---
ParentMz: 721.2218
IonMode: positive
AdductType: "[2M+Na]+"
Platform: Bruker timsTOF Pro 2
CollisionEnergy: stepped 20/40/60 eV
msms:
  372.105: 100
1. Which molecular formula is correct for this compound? C18H20FNO3S
2. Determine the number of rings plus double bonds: 9
